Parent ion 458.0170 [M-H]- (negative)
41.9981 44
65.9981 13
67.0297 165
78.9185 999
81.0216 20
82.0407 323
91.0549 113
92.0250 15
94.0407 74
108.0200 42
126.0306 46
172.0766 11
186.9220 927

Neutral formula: C20H18BrN3O3S. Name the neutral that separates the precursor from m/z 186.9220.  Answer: C14H13N3O3. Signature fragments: 78.9185 = bromide, 41.9981 = cyanate. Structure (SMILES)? O=C(CSc1ccc(Br)cc1)Nc1cn(CCc2ccccc2)nc1C(=O)O. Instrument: Orbitrap ID-X. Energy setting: NCE 60%.
